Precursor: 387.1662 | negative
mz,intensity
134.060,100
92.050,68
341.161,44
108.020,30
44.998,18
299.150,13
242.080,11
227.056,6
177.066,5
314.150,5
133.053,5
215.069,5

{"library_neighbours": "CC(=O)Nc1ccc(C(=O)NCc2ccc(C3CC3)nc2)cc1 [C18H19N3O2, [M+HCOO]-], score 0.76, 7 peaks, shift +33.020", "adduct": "[M+HCOO]-", "candidate_formulas": "C12H23N8O2P (-0.5 ppm), C12H27ClN4O5 (+2.9 ppm), C18H22N4O3 (-3.5 ppm), C9H24FN8O3P (-3.8 ppm); 26 CHNOPSFCl formulas within 5 ppm", "formula": "C18H22N4O3", "rdbe": "10", "smiles": "CC(=O)Nc1ccc(C(=O)Nc2cnn(CC3CCOCC3)c2)cc1", "instrument": "Orbitrap ID-X", "collision_energy": "NCE 60"}
